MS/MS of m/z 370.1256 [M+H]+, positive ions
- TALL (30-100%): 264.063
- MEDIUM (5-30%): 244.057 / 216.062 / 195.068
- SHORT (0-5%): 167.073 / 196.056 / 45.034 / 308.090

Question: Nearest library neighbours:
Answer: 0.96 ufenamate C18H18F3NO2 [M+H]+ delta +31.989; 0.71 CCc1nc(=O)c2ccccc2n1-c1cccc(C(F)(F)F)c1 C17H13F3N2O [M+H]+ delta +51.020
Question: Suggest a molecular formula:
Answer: C18H18F3NO4
Question: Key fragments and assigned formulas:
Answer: 264.063 C14H9F3NO+, 244.057 C14H8F2NO+, 216.062 C13H8F2N+
Question: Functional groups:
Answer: ester; alcohol; aniline nitrogen; benzene ring; trifluoromethyl
Question: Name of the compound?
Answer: Etofenamate
Question: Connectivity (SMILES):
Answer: O=C(OCCOCCO)c1ccccc1Nc1cccc(C(F)(F)F)c1
Question: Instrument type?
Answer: Orbitrap ID-X
Question: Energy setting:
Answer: merged NCE 15/20/60
